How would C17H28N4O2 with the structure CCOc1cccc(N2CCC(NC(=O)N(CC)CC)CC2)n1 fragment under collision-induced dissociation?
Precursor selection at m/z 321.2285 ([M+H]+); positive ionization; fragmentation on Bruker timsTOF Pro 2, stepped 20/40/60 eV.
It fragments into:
major, > 30 %: m/z 248.1401
moderate, 5–30 %: m/z 100.0763, 123.0560, 177.1030, 220.1088
minor, ≤ 5 %: m/z 72.0455, 74.0975, 84.0817, 94.0295, 149.0714, 151.0872, 205.1344, 321.2291
Ion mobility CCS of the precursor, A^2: 181.4
